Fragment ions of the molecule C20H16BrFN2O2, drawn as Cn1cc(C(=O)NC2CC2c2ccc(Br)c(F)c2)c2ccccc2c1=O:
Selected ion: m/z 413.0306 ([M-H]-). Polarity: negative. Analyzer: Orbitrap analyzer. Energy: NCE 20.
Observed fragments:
> 30 %: [413.0309, 225.0663, 213.0663, 78.9183]
5–30 %: [253.9619, 210.9559, 41.9980]
